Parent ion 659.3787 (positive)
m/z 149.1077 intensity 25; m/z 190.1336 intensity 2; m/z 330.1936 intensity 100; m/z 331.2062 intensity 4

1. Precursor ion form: [2M+H]+
2. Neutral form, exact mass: 329.1852
3. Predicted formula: C17H23N5O2
4. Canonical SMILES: c1(=O)n(C)c(CN2CCc3c(nc(C4CC4)n3C)C2)cc(=O)n1C
5. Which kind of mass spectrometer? Bruker timsTOF Pro 2
6. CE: 60 eV
7. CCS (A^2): 237.5
